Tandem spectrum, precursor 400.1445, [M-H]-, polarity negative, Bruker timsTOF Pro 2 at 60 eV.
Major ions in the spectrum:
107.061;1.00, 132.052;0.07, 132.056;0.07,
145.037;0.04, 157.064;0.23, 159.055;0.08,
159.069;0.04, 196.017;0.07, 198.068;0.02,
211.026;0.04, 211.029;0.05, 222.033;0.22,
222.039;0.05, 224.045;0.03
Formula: C19H23N5O3S
Name: N-(5-methylpyridin-2-yl)-3-(1-propyl-5-sulfamoyl-1H-1,3-benzodiazol-2-yl)propanamide
Smiles: CCCn1c(CCC(=O)Nc2ccc(C)cn2)nc2cc(S(N)(=O)=O)ccc21
